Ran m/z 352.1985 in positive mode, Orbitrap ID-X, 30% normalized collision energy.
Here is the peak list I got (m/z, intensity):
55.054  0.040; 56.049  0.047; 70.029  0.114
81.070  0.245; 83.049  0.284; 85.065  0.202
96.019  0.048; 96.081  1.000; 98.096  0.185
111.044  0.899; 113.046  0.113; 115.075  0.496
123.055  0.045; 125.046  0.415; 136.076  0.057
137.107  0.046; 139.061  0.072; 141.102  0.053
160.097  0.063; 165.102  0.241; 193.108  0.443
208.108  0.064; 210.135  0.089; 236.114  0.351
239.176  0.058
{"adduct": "[M+H]+", "neutral_mass": "351.1907", "formula": "C16H25N5O4", "smiles": "COC1(C(=O)NC2CCN(C(=O)c3cn[nH]n3)C(C)C2)CCCOC1"}
